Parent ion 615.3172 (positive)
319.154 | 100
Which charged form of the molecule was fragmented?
[2M+Na]+
Give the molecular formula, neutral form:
C17H20N4O
Number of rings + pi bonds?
10
MS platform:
Bruker timsTOF Pro 2
Which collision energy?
20/40/60 eV combined
Collision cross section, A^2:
256.9
